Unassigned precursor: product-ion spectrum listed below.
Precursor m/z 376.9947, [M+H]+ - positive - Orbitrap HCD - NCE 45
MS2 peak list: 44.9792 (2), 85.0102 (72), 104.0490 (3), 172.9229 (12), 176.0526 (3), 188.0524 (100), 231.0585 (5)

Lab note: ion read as [M+H]+, so M = 376.9947 - 1.0073 = 375.9874 Da.
Allowing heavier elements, C16H13BrN2O2S fits at -1.8 ppm (RDBE 11).
Explaining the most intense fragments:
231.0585 C12H11N2OS+, loss of C4H3BrO
188.0524 C11H10NS+, loss of C5H4BrNO2
176.0526 C10H10NS+, loss of C6H4BrNO2
172.9229 C5H2BrO2+, loss of C11H12N2S
Fragmentation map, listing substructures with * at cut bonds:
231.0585 *C(=O)NCCc1csc(-c2ccccc2)n1
188.0524 *CCc1csc(-c2ccccc2)n1
176.0526 *Cc1csc(-c2ccccc2)n1
172.9229 *C(=O)c1ccc(Br)o1
Annotation: O=C(NCCc1csc(-c2ccccc2)n1)c1ccc(Br)o1, C16H13BrN2O2S
